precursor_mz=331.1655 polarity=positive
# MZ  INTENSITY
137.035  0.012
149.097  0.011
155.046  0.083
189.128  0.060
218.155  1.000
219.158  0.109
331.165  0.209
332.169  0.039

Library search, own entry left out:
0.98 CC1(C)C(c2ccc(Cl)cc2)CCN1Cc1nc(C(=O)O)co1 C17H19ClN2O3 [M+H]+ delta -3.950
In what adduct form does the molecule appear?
[M+H]+
State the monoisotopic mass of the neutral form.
330.1580
Formulas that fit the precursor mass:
C18H22N2O4 (+0.8 ppm), C12H28Cl2N4O2 (-2.1 ppm), C14H28ClFO5 (-8.2 ppm); 48 CHNOPSFCl formulas within 10 ppm
Formula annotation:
C18H22N2O4
What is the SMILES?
COc1cccc(C2CCN(Cc3nc(C(=O)O)co3)C2(C)C)c1
Compound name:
2-{[3-(3-methoxyphenyl)-2,2-dimethylpyrrolidin-1-yl]methyl}-1,3-oxazole-4-carboxylic acid
Instrument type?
Bruker timsTOF Pro 2
CE:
20 eV
CCS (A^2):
183.2
